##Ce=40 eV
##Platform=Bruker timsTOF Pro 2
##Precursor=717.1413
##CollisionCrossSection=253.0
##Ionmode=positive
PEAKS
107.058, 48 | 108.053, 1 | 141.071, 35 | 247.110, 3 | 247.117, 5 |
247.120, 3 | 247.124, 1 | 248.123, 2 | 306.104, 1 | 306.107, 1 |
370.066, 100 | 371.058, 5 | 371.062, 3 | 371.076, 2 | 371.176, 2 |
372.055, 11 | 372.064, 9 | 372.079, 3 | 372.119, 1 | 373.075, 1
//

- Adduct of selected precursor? [2M+Na]+
- Precursor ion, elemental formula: C32H34N6NaO4S4+
- Which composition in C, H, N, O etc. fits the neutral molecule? C16H17N3O2S2
- What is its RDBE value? 10
- Substructures: sulfone, benzene ring
- Elucidated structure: CCCNc1nnc(S(=O)(=O)Cc2cccc3ccccc23)s1
